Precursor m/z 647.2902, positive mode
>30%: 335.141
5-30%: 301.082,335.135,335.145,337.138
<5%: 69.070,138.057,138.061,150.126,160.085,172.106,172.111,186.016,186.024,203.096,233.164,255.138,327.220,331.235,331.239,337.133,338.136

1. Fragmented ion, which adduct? [2M+Na]+
2. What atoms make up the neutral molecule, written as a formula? C15H24N2O3S
3. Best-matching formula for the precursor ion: C30H48N4NaO6S2+
4. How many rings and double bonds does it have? 5
5. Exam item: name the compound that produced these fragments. 1-[2-(3,5-dimethylphenyl)ethyl]-3-(3-methanesulfonylpropyl)urea
6. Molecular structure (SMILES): Cc1cc(C)cc(CCNC(=O)NCCCS(C)(=O)=O)c1
7. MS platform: Bruker timsTOF Pro 2
8. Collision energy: 60 eV
9. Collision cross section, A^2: 248.2
